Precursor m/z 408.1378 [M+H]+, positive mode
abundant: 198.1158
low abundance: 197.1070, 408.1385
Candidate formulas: C22H21N3O3S (+0.4 ppm), C16H24Cl2FN5O2 (+3.5 ppm), C10H18F5N9OS (+7.4 ppm), C15H22FN3O9 (-8.6 ppm), C18H27Cl2NO5 (+9.6 ppm); 158 CHNOPSFCl formulas within 10 ppm. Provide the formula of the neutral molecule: C22H21N3O3S. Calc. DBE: 14. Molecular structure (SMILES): C1(=O)CCc2cc(S(=O)(=O)Nc3ccccc3Nc3ccc(C)cc3)ccc2N1. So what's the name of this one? N-{2-[(4-methylphenyl)amino]phenyl}-2-oxo-1,2,3,4-tetrahydroquinoline-6-sulfonamide. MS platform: Bruker timsTOF Pro 2. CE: 20 eV. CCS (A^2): 200.9.
